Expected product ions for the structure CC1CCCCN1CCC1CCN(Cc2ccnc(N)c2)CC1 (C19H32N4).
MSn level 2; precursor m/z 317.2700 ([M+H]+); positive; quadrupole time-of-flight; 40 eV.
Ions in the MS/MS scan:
# major (> 30 %)
218.166 [C13H20N3+]
# moderate (5–30 %)
80.050 [C5H6N+], 82.066 [C5H8N+], 107.060 [C6H7N2+], 110.097 [C7H12N+], 111.103 [C7H13N+], 112.114 [C7H14N+]
# minor (≤ 5 %)
95.062 [C5H7N2+], 109.075 [C6H9N2+], 194.189 [C13H24N+]
CCS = 254.9
